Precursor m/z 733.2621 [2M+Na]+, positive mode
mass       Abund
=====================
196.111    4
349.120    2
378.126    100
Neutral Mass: 355.1354
Formula: C19H21N3O2S
Groups: urea, benzene ring, thiazole
Smiles: O=C(Nc1nc2c(s1)COCC2)N1Cc2ccccc2C2(CCC2)C1
Instrument: Bruker timsTOF Pro 2
Collision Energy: 20/40/60 eV combined
Ccs: 276.9
